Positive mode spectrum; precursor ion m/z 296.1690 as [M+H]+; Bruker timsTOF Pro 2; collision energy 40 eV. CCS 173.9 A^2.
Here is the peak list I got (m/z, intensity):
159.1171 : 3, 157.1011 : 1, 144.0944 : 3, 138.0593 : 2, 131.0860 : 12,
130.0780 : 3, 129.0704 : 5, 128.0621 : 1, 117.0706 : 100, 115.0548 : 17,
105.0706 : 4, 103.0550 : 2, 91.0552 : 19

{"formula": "C16H25NO2S", "groups": "secondary amine; benzene ring", "smiles": "CC1(C)C(NCCS(=O)(=O)CC)CC1c1ccccc1"}
